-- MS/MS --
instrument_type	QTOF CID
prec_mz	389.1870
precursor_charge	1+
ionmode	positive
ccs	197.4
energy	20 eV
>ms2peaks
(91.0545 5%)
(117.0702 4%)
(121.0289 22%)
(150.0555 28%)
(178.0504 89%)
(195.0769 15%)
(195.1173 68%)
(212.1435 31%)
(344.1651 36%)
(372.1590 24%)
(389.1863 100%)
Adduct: [M+H]+
Precursor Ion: C24H25N2O3+
Diagnostic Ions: 91.0545 = benzyl/tropylium
Formula: C24H24N2O3
Rdbe: 14
Groups: amide; benzene ring
Smiles: CC(NC(=O)c1ccccc1OCC(N)=O)C(c1ccccc1)c1ccccc1
